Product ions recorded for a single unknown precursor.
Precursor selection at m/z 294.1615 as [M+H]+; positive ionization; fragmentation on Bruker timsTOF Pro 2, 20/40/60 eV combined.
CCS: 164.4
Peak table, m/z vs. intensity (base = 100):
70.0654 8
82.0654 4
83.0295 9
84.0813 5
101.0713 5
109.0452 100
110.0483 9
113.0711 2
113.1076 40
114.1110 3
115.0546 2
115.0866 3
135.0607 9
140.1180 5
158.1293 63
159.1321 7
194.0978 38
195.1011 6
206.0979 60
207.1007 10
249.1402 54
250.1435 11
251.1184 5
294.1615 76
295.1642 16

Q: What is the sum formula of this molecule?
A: C15H20FN3O2
Q: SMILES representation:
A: NC(=O)CN1CCCN(C(=O)Cc2ccc(F)cc2)CC1
Q: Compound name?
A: 2-{4-[2-(4-fluorophenyl)acetyl]-1,4-diazepan-1-yl}acetamide
